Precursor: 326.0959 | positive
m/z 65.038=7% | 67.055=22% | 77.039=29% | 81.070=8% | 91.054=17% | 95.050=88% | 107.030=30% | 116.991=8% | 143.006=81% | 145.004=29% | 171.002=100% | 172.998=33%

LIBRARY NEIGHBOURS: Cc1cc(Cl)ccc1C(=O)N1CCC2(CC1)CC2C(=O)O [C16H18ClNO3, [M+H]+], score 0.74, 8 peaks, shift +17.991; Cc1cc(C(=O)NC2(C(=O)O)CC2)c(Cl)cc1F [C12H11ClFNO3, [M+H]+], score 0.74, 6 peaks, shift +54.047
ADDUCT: [M+H-H2O]+
FORMULA: C16H19ClFNO4
FRAGMENTS: 171.002 C8H5ClFO+, 143.006 C7H5ClF+, 95.050 C6H7O+
RDBE: 7
GROUPS: carboxylic acid; amide; benzene ring; aryl fluoride; aryl chloride
SMILES: Cc1ccc(C(=O)NCC(C(=O)O)C2CCOCC2)c(F)c1Cl
NAME: 3-[(3-chloro-2-fluoro-4-methylphenyl)formamido]-2-(oxan-4-yl)propanoic acid
INSTRUMENT: Bruker timsTOF Pro 2
COLLISION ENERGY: 60 eV
CCS: 173.1
